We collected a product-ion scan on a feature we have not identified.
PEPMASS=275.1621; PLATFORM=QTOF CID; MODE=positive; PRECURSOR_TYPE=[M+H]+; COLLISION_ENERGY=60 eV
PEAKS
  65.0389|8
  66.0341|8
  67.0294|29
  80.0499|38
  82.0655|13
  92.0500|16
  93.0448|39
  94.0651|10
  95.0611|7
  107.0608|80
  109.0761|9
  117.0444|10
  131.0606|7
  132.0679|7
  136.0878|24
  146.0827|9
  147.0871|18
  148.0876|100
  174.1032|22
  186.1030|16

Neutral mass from [M+H]+: 275.1621 - 1.0073 = 274.1548 Da.
We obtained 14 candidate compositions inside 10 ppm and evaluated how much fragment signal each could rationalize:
C10H19FN6O2 -1.9 ppm, 70%
C13H18N6O +2.2 ppm, 96%
C11H23N4O2P -3.8 ppm, 67%
C12H22N2O5 +7.1 ppm, 33%
C17H22O3 -7.6 ppm, 36%
Best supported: C13H18N6O, mass error +2.2 ppm, RDBE 8.
Fragment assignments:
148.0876 C8H10N3+, loss of C5H9N3O
107.0608 C6H7N2+, loss of C7H12N4O
93.0448 C5H5N2+, loss of C8H14N4O
80.0499 C5H6N+, loss of C8H13N5O
67.0294 C3H3N2+, loss of C10H16N4O
Pieces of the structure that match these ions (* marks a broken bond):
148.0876 *CN(C*)c1nc(C)cc(C)n1
107.0608 *c1nc(C)cc(C)n1
The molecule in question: 2-[(3S,4S)-3-methoxy-4-(1H-1,2,3-triazol-4-yl)pyrrolidin-1-yl]-4,6-dimethylpyrimidine (C13H18N6O), SMILES c1(C)cc(C)nc(N2CC(OC)C(c3c[nH]nn3)C2)n1.
